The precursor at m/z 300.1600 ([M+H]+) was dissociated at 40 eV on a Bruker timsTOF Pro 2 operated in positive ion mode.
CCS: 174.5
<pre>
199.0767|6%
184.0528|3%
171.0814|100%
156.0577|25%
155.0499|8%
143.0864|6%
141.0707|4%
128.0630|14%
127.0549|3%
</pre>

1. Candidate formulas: C9H23FN5O3P (+1.6 ppm), C18H21NO3 (+1.9 ppm), C8H19F2N7O3 (+3.3 ppm), C15H25NO3S (-9.3 ppm); 25 CHNOPSFCl formulas within 10 ppm
2. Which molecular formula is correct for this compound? C18H21NO3
3. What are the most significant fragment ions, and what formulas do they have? 199.0767 C13H11O2+, 171.0814 C12H11O+, 156.0577 C11H8O+, 155.0499 C11H7O+, 128.0630 C10H8+
4. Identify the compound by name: methyl 2-(naphthalen-2-yl)-2-[(oxan-4-yl)amino]acetate
5. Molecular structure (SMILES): COC(=O)C(NC1CCOCC1)c1ccc2ccccc2c1
